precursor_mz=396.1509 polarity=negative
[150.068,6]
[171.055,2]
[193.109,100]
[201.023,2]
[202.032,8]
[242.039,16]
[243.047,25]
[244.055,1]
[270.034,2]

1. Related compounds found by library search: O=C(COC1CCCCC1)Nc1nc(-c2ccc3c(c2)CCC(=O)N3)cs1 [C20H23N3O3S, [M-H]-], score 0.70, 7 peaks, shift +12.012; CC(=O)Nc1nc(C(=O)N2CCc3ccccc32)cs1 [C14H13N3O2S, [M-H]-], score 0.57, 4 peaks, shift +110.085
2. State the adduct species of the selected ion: [M-H]-
3. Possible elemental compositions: C11H23F4N5O6 (-0.7 ppm), C20H23N5O2S (+2.3 ppm), C17H29F2NO3S2 (+6.3 ppm), C19H28Cl2F3N (+7.8 ppm); 107 CHNOPSFCl formulas within 10 ppm
4. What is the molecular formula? C20H23N5O2S
5. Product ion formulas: 242.039 C12H8N3OS-
6. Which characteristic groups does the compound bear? lactam, secondary amine, urea, benzene ring, piperidine, pyrrolidine, thiazole
7. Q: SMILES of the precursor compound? O=C1CCc2cc(-c3csc(NC(=O)N4CCC5CNCC5C4)n3)ccc2N1
8. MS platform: Bruker timsTOF Pro 2
9. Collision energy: 60 eV
10. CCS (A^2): 209.4
